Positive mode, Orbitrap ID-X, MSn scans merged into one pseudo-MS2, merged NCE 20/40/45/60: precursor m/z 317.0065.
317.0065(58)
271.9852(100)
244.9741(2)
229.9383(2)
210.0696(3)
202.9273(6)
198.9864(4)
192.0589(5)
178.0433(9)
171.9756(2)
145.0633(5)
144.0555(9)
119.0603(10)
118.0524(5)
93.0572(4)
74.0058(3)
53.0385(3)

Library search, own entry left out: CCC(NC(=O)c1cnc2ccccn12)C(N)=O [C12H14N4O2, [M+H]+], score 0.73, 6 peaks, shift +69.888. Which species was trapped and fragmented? [M+H]+. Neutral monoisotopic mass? 315.9993. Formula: C10H13BrN4OS. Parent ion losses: CH3NO (formamide (or NH3 + CO)) to 271.9852. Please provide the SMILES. CSc1ncc(Br)c(N2CCCC2C(N)=O)n1.
